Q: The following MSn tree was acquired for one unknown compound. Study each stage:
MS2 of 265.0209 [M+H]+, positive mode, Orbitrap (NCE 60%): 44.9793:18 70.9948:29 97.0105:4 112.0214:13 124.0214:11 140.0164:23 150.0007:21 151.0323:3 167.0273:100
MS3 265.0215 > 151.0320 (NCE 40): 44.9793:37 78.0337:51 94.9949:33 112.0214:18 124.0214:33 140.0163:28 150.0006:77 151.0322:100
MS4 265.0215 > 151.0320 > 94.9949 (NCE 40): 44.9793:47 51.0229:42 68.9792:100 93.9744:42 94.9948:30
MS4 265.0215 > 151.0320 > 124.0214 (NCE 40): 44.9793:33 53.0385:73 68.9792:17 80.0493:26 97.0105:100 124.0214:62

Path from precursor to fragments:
C10H9N4OS2+ -(C3H2N2OS)-> C7H7N2S+ -(C2H4N2)-> C5H3S+
C10H9N4OS2+ -(C3H2N2OS)-> C7H7N2S+ -(CHN)-> C6H6NS+
Which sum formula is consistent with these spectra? C10H8N4OS2. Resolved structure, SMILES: Cc1csc2c(=O)n(Cc3csnn3)cnc12.
